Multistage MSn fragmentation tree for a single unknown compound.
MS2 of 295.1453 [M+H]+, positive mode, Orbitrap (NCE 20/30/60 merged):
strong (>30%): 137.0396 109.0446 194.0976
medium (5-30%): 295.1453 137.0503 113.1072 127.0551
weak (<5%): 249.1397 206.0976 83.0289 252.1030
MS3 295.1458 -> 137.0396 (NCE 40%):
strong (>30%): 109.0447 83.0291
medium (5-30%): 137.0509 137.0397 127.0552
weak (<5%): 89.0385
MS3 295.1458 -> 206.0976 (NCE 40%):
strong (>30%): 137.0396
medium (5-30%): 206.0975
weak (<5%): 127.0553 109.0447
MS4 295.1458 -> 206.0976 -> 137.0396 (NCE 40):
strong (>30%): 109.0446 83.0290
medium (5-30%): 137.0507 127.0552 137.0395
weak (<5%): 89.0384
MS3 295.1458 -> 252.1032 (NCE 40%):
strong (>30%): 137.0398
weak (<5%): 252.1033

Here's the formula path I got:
C15H20FN2O3+ -(C7H14N2O2)-> C8H6FO+
C15H20FN2O3+ -(C3H7NO2)-> C12H13FNO+ -(C4H7N)-> C8H6FO+
C15H20FN2O3+ -(C2H5N)-> C13H15FNO3+
formula: C15H19FN2O3
smiles: Cc1cc(C(=O)N2CCCN(CC(=O)O)CC2)ccc1F
